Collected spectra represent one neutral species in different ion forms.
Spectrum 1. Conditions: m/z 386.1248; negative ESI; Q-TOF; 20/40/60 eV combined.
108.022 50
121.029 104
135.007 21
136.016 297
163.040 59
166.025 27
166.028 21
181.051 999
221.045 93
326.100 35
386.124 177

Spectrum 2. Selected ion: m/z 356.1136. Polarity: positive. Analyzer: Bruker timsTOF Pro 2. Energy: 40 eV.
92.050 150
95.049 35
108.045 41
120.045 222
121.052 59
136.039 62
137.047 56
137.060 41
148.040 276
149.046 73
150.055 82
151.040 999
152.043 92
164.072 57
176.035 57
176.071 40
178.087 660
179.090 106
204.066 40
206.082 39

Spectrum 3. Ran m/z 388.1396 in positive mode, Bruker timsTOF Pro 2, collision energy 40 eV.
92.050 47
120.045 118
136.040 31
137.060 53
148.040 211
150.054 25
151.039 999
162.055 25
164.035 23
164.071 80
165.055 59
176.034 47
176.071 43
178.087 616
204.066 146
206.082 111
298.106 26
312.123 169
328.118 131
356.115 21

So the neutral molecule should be 387.1321 from 386.1248 as [M-H]-; 387.1325 from 356.1136 as [M+H-CH3OH]+; 387.1323 from 388.1396 as [M+H]+.
FORMULA: C20H21NO7
FRAGMENTS: from the [M+H]+ precursor, 312.123 C18H18NO4+, 204.066 C11H10NO3+, 178.087 C10H12NO2+, 151.039 C8H7O3+, 148.040 C8H6NO2+
NAME: methyl 2-{[(3,4-dihydro-2H-1,5-benzodioxepin-7-yl)carbamoyl]methoxy}-4-methoxybenzoate
SMILES: COC(=O)c1ccc(OC)cc1OCC(=O)Nc1ccc2c(c1)OCCCO2
